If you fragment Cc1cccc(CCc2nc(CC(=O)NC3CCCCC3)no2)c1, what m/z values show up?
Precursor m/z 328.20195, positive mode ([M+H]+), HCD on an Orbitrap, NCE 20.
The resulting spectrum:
large, 30-100%: [246.12364,328.20206]
medium, 5-30%: [203.11777,228.11318,229.09720]
small, 0-5%: [83.08527,100.05027,100.11182,105.06989,119.08536,147.08020]
